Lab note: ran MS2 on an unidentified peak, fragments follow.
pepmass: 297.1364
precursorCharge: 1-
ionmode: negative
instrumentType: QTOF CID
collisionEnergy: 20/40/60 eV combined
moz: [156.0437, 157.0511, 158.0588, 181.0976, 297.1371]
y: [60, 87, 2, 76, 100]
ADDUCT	[M-H]-
FORMULA	C16H18N4O2
SMILES	CC1CC(c2nc(-c3ccnc4[nH]ccc34)no2)CC(C)O1
